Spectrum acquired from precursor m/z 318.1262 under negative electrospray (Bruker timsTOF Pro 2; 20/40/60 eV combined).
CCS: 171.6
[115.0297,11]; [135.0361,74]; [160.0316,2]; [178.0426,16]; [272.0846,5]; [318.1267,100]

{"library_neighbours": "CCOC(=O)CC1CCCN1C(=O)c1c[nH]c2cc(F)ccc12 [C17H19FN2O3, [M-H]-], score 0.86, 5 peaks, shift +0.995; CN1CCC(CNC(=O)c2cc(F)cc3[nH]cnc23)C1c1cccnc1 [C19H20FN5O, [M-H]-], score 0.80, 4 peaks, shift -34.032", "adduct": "[M-H]-", "neutral_mass": "319.1332", "formula": "C16H18FN3O3", "fragments": "272.0846 C14H11FN3O2-; 178.0426 C8H5FN3O-; 135.0361 C7H4FN2-; 115.0297 C7H3N2-", "smiles": "CCOC(=O)C1CCCN(C(=O)c2c(F)ccc3[nH]cnc23)C1"}
